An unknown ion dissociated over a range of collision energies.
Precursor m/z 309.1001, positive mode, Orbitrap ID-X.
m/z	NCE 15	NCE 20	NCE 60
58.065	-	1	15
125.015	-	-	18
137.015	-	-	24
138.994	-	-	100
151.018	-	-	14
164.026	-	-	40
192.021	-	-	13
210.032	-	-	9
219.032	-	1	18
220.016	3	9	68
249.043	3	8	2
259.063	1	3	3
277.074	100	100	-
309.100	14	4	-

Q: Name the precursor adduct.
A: [M+H]+
Q: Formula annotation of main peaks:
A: 277.074 C14H14ClN2O2+; 220.016 C11H7ClNO2+; 219.032 C11H8ClN2O+; 192.021 C10H7ClNO+; 164.026 C9H7ClN+; 125.015 C7H6Cl+; 58.065 C3H8N+
Q: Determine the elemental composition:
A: C15H17ClN2O3
Q: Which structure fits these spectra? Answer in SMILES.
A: COCCCNC(=O)Cc1cc(-c2ccc(Cl)cc2)on1
